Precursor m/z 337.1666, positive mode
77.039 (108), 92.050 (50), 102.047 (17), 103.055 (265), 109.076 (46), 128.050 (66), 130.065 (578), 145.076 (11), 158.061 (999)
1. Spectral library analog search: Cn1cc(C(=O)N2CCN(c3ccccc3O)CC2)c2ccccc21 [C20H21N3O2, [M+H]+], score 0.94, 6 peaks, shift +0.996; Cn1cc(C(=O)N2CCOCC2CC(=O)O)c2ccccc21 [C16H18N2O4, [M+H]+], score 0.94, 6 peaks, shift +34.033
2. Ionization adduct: [M+H]+
3. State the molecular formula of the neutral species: C19H20N4O2
4. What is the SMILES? O=C(CCNC(=O)c1cn(C)c2ccccc12)Nc1ccc(C)cn1
5. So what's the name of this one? 3-[(1-methyl-1H-indol-3-yl)formamido]-N-(5-methylpyridin-2-yl)propanamide
6. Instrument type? Bruker timsTOF Pro 2
7. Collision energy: 60 eV
8. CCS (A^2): 185.3
